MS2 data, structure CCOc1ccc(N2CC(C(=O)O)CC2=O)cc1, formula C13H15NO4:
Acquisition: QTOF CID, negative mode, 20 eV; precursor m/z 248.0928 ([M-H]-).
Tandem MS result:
No.	m/z	Height
1	99.009	312
2	134.025	642
3	175.064	983
4	204.103	999
5	218.082	173
6	248.093	766
Collision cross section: 166.6
